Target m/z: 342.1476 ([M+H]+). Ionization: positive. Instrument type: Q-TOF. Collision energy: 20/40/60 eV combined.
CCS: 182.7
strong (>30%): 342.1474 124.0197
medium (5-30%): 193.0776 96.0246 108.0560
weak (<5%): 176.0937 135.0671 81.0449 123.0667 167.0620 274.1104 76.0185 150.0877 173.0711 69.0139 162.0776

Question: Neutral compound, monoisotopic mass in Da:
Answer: 341.1400
Question: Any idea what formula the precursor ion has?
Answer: C16H17FN7O+
Question: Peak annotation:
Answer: 193.0776 C10H10FN2O+, 135.0671 C6H7N4+, 124.0197 C6H3FNO+, 96.0246 C5H3FN+, 81.0449 C4H5N2+
Question: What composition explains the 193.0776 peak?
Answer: C10H10FN2O+
Question: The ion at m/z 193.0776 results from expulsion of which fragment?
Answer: C6H7N5
Question: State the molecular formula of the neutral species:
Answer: C16H16FN7O
Question: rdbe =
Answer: 12
Question: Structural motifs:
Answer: amide; aniline nitrogen; pyridine; piperazine; aryl fluoride
Question: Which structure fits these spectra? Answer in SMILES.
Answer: Cc1nc2cncc(N3CCN(C(=O)c4ccncc4F)CC3)n2n1
